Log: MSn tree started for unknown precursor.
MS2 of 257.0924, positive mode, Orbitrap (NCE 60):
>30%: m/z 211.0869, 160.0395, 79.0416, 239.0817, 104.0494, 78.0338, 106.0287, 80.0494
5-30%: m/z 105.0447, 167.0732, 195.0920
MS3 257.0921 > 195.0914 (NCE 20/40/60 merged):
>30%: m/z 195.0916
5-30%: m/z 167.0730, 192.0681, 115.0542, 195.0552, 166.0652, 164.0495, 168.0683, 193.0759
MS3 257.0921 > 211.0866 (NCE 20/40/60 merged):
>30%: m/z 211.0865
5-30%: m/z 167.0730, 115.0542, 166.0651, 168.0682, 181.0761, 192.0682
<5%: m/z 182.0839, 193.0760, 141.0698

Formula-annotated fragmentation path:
C14H13N2O3+ -(CH2O3)-> C13H11N2+
C14H13N2O3+ -(CH2O2)-> C13H11N2O+
Adduct	[M+H]+
Formula	C14H12N2O3
Smiles	Cc1cccc(C(=O)O)c1NC(=O)c1ccncc1
Name	3-methyl-2-(pyridine-4-amido)benzoic acid
